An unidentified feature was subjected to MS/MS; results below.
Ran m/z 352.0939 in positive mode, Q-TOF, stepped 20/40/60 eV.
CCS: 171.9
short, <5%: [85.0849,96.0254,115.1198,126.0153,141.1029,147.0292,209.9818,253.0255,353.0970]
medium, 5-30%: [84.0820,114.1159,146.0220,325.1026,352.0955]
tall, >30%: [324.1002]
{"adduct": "[M+H]+", "fragments": "324.1002 C12H17F3N3O2S+, 253.0255 C8H8F3N2O2S+, 146.0220 C6H3F3N+, 114.1159 C6H14N2+, 84.0820 C5H10N+", "formula": "C13H16F3N3O3S", "name": "3-(propan-2-yl)-4-{[6-(trifluoromethyl)pyridin-3-yl]sulfonyl}piperazin-2-one", "smiles": "CC(C)C1C(=O)NCCN1S(=O)(=O)c1ccc(C(F)(F)F)nc1"}
